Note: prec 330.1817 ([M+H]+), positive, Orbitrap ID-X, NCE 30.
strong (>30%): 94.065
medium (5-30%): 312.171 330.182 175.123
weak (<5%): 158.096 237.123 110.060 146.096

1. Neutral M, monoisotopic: 329.1739
2. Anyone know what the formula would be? C18H23N3O3
3. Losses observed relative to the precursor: H2O (water) to 312.171
4. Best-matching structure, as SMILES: Cc1noc(C)c1CC(=O)N1CCC(O)(Cc2ccncc2)CC1
